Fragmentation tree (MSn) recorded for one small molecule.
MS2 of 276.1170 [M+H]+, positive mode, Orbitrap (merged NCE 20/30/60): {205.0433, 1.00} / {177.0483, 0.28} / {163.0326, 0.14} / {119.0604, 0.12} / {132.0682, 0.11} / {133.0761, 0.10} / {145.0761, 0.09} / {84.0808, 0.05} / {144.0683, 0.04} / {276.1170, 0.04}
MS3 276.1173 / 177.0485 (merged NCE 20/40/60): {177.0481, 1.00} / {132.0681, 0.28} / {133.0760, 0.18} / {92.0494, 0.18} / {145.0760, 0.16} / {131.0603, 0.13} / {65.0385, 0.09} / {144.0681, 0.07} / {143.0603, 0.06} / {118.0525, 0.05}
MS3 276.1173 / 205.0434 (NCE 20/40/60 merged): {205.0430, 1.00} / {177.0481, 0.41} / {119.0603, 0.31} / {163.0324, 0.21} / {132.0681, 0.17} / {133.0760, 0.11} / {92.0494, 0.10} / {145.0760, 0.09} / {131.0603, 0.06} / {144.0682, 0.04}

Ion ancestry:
C14H18N3OS+, minus C5H9NO gives C9H9N2S+
C14H18N3OS+, minus C4H9N gives C10H9N2OS+
{"formula": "C14H17N3OS", "smiles": "CC1CN(C(=O)CSc2nc3ccccc3n2C)C1"}
